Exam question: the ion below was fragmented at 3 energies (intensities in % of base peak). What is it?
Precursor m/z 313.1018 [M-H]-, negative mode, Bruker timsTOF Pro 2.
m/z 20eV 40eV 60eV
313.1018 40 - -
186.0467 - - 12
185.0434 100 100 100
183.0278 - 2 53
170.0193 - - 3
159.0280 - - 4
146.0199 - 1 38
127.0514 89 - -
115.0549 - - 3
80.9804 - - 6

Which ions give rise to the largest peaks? 185.0434 C12H9S-, 183.0278 C12H7S-, 127.0514 C5H7N2O2-. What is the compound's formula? C17H18N2O2S. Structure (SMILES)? N(CCNC(C)=O)C(=O)c1cc2c(s1)-c1ccccc1CC2.
